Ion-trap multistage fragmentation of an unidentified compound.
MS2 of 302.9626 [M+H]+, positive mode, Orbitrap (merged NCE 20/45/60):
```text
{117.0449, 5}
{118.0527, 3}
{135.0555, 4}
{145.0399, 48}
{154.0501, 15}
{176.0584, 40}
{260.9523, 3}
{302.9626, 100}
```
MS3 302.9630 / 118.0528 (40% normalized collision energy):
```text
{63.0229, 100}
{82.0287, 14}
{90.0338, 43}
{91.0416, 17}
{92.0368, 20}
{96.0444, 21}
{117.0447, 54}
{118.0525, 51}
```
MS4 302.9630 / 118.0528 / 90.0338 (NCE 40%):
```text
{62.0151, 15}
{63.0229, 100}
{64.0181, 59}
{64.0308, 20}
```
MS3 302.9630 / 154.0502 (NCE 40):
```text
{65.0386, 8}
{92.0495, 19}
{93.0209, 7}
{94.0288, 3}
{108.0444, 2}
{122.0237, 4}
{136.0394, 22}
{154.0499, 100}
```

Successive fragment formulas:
C9H8IN2O2+, minus C2H2IO2 gives C7H6N2+, minus CH2N gives C6H4N+
1. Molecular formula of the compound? C9H7IN2O2
2. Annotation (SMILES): COC(=O)c1ccc2ncc(I)n2c1
